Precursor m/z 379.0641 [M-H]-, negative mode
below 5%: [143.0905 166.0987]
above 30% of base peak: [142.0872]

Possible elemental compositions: C13H11F2N8O2P (+0.8 ppm), C16H17ClN4O3S (+1.0 ppm), C25H16S2 (+5.4 ppm); 184 CHNOPSFCl formulas within 10 ppm
What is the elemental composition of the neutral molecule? C16H17ClN4O3S
Propose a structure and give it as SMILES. O=C(O)CC1CCCN(C(=O)Nc2nnc(-c3cccc(Cl)c3)s2)C1
Name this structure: 2-(1-{[5-(3-chlorophenyl)-1,3,4-thiadiazol-2-yl]carbamoyl}piperidin-3-yl)acetic acid
Instrument: Bruker timsTOF Pro 2
Which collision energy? 60 eV
CCS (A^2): 190.9
